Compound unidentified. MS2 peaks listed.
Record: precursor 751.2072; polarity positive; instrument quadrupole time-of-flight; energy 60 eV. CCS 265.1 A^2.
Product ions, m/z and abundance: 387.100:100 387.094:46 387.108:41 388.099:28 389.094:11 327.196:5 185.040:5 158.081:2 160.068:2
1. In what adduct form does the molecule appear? [2M+Na]+
2. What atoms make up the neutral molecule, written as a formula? C17H20N2O5S
3. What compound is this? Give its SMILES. N1(S(=O)(=O)c2ccc(OC)c(C)c2)CCN(C(=O)c2ccco2)CC1
4. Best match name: 1-(furan-2-carbonyl)-4-(4-methoxy-3-methylbenzenesulfonyl)piperazine
